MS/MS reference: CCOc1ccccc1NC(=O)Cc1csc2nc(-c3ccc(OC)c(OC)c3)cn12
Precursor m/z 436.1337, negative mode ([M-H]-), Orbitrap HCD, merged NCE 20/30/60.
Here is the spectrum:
204.0001 6
219.0236 89
234.0471 30
243.0238 2
258.0475 3
273.0701 100
436.1329 5
